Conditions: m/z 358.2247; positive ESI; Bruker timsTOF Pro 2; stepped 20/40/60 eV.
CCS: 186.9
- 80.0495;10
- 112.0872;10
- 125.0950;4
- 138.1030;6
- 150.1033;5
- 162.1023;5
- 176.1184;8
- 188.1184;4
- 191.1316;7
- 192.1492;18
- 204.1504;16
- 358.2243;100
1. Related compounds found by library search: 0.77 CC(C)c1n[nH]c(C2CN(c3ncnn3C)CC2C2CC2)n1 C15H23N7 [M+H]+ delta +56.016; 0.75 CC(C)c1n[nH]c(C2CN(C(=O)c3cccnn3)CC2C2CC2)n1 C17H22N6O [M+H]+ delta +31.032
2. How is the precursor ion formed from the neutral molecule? [M+H]+
3. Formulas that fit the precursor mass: C19H27N5O2 (+2.7 ppm), C13H29F2N5O4 (-3.7 ppm), C16H28F5N3 (-8.2 ppm), C13H32ClN5O4 (+8.8 ppm); 29 CHNOPSFCl formulas within 10 ppm
4. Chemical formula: C19H27N5O2
5. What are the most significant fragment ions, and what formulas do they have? 204.1504 C12H18N3+, 192.1492 C11H18N3+, 176.1184 C10H14N3+, 162.1023 C9H12N3+, 150.1033 C8H12N3+, 138.1030 C7H12N3+, 112.0872 C5H10N3+, 80.0495 C5H6N+
6. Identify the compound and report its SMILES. CC(C)c1n[nH]c(C2CN(C(=O)C3(C#N)CCOCC3)CC2C2CC2)n1
